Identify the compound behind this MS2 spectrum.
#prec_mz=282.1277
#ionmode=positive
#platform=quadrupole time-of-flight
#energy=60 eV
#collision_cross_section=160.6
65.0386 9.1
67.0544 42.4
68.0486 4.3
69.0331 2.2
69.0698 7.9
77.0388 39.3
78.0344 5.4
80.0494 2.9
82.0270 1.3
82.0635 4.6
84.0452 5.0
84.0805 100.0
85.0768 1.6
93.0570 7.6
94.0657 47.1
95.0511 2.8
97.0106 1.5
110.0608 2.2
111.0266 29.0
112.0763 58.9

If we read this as [M+H]+, the neutral should be 282.1277 - 1.0073 = 281.1204 Da.
Candidates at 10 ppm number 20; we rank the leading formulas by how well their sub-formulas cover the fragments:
C13H19N3O2S +2.2 ppm, 100%
C15H17F2NO2 -8.2 ppm, 100%
C8H14F3N7O -2.7 ppm, 92%
C18H16FNO -4.2 ppm, 91%
Candidates C13H19N3O2S and C15H17F2NO2 explain the spectrum equally; C13H19N3O2S is correct (+2.2 ppm, RDBE 6).
Subformula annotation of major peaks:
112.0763 C6H10NO+, loss of C7H10N2OS
94.0657 C6H8N+, loss of C7H12N2O2S
84.0805 C5H10N+, loss of C8H10N2O2S; tetrahydropyridinium (piperidine type)
77.0388 C6H5+, loss of C7H15N3O2S
67.0544 C5H7+, loss of C8H13N3O2S
Compound: N1-[2-(thiophen-2-yl)ethyl]piperidine-1,4-dicarboxamide. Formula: C13H19N3O2S. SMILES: NC(=O)C1CCN(C(=O)NCCc2cccs2)CC1.
